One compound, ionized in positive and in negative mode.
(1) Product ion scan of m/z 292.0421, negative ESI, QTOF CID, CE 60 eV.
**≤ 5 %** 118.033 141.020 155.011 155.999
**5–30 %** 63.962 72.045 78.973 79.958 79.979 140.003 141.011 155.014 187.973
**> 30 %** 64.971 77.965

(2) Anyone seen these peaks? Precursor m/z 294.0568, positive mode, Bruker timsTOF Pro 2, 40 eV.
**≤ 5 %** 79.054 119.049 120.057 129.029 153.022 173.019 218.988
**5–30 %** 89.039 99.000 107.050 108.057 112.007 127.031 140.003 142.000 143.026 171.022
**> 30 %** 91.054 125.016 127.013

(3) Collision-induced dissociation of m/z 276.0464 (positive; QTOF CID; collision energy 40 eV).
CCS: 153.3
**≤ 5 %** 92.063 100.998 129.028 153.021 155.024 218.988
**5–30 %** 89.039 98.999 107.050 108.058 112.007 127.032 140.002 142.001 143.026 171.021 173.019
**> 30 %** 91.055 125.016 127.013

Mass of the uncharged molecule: 293.0494 from 292.0421 as [M-H]-; 293.0495 from 294.0568 as [M+H]+; 293.0497 from 276.0464 as [M+H-H2O]+.
What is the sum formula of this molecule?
C11H16ClNO4S
Can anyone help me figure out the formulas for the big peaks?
from the [M-H]- precursor, 141.011 C7H6ClO-, 79.958 O3S-, 77.965 NO2S-, 64.971 HO2S-, 63.962 O2S-
Write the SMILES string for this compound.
C(O)CCNS(=O)(=O)c1cc(Cl)c(C)cc1OC
